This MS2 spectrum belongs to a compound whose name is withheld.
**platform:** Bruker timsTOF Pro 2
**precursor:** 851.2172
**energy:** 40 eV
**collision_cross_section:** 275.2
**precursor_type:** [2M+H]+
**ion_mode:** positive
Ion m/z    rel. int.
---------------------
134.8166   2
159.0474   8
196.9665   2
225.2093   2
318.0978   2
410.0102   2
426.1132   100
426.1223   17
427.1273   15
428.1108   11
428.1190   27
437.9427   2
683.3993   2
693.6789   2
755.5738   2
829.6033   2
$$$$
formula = C21H19N3O5S
smiles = Cc1noc(NS(=O)(=O)c2ccc(NC(=O)c3oc4ccccc4c3C)cc2)c1C
